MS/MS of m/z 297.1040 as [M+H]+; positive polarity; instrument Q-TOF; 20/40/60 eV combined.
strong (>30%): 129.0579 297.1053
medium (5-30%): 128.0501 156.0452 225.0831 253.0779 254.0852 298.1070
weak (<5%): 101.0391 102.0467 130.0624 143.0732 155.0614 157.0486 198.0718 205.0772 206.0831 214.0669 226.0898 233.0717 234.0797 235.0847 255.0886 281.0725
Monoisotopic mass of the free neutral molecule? 296.0961. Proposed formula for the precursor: C17H14FN2O2+. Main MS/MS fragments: 254.0852 C15H11FN2O+, 253.0779 C15H10FN2O+, 156.0452 C7H7FNO2+, 128.0501 C6H7FNO+. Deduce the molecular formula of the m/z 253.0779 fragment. C15H10FN2O+. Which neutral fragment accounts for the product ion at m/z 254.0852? C2H3O. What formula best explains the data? C17H13FN2O2. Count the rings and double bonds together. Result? 12. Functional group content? amide, methoxy, benzene ring, pyridine, aryl fluoride. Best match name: N-(2-fluoro-5-methoxyphenyl)quinoline-6-carboxamide. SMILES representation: COc1ccc(F)c(NC(=O)c2ccc3ncccc3c2)c1.
